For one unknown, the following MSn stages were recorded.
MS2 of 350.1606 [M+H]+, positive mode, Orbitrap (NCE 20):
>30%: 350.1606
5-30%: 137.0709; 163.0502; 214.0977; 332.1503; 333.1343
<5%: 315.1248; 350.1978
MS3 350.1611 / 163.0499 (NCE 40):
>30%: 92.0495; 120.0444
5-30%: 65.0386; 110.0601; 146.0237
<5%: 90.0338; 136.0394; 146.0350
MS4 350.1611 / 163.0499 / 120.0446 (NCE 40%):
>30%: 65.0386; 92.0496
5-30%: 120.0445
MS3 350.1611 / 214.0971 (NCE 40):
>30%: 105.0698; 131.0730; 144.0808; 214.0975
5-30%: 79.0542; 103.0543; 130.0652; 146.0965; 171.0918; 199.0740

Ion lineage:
C19H20N5O2+, minus C11H13N3 gives C8H7N2O2+, minus CHNO gives C7H6NO+
C19H20N5O2+, minus C7H8N2O gives C12H12N3O+
formula	C19H19N5O2
smiles	[nH]1nc(NC(=O)c2ccc(NC(N)=O)cc2)cc1-c1cc(C)cc(C)c1
